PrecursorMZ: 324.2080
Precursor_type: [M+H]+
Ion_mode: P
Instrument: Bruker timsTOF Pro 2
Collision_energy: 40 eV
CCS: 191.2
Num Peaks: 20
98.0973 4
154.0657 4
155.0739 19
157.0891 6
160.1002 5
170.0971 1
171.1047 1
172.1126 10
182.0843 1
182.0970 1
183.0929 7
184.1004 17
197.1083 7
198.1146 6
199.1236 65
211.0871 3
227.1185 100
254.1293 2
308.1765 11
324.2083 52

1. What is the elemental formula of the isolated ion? C20H26N3O+
2. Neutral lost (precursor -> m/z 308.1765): CH4
3. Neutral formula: C20H25N3O
4. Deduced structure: CN(C)c1ccc(-c2cncc(C(=O)N3CCC(C)(C)C3)c2)cc1
